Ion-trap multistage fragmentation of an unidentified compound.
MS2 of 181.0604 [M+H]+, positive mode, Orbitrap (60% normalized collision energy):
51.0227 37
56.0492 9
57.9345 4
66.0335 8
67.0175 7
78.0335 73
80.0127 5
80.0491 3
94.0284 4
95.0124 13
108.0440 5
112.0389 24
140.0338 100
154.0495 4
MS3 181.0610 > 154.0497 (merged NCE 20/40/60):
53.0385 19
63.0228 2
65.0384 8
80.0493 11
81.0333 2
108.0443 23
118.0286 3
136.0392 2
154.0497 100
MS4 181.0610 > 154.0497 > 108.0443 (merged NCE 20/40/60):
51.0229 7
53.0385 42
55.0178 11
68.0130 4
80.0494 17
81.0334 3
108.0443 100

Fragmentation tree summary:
C8H9N2O3+ -(CHN)-> C7H8NO3+ -(CH2O2)-> C6H6NO+
Q: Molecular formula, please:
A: C8H8N2O3
Q: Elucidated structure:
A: CNC(=O)c1ccc(C(=O)O)cn1
